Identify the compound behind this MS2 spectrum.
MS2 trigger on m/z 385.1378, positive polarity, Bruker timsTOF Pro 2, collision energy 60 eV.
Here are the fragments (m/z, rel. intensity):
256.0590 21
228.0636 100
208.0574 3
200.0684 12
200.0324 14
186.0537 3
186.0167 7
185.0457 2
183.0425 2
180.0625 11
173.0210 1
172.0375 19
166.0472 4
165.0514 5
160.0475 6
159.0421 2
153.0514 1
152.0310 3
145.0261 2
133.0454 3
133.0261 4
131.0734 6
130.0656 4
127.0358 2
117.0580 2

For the [M+H]+ case the neutral comes to 385.1378 - 1.0073 = 384.1305 Da.
Taking C18H19F3N2O4 from the 130 candidates at 10 ppm (+2.2 ppm error, RDBE 9).
Here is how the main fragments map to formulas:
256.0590 C12H9F3NO2+, loss of C6H11NO2
228.0636 C11H9F3NO+, loss of C7H11NO3
200.0684 C10H9F3N+, loss of C8H11NO4
200.0324 C9H5F3NO+, loss of C9H15NO3
172.0375 C8H5F3N+, loss of C10H15NO4
Structural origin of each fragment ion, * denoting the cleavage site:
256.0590 *C(=O)c1cc(N2CCCC2=O)cc(C(F)(F)F)c1
228.0636 *c1cc(N2CCCC2=O)cc(C(F)(F)F)c1
Match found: C18H19F3N2O4 / O=C(O)C1CCCN(C(=O)c2cc(N3CCCC3=O)cc(C(F)(F)F)c2)C1
